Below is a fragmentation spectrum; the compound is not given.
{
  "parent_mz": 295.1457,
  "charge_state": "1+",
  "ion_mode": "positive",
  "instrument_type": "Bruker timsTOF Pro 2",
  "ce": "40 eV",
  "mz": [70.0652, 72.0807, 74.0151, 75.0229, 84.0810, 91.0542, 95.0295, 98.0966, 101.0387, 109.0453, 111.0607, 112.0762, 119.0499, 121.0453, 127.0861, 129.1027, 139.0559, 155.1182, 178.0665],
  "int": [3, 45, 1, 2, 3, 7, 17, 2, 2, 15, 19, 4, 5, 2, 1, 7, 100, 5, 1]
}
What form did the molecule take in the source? [M+H]+. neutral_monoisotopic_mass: 294.1380. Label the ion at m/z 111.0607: C7H8F+. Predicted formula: C15H19FN2O3. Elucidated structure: CC(Oc1cccc(F)c1)C(=O)NCC(=O)N1CCCC1.
